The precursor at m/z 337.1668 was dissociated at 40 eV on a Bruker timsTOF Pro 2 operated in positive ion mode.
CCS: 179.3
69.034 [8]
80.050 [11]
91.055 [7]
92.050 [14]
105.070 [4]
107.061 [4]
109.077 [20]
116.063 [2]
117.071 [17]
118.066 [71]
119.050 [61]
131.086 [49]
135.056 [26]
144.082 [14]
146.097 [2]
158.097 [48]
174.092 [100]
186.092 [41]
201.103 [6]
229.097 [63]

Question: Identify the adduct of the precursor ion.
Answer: [M+H]+
Question: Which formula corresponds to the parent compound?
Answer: C19H20N4O2
Question: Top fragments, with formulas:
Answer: 229.097 C13H13N2O2+; 186.092 C12H12NO+; 174.092 C11H12NO+; 158.097 C11H12N+; 118.066 C8H8N+
Question: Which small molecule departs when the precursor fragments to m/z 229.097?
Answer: C6H8N2
Question: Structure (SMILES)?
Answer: Cc1ccc(-c2nc(CCNC(=O)NCc3ccncc3)co2)cc1
